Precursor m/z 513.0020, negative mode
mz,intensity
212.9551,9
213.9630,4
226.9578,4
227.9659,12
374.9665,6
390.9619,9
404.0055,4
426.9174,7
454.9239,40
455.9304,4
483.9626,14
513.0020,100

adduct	[M-H]-
formula	C18H18N4O6S4
fragments	483.9626 C16H12N4O6S4-, 454.9239 C14H7N4O6S4-, 213.9630 C7H4NO3S2-
class	Organoheterocyclic compounds / Benzothiazoles
name	ABTS
smiles	O=S(=O)(O)c1ccc2c(c1)sc(=NN=c1sc3cc(S(=O)(=O)O)ccc3n1CC)n2CC
instrument	Orbitrap ID-X
collision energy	NCE 20/60 merged
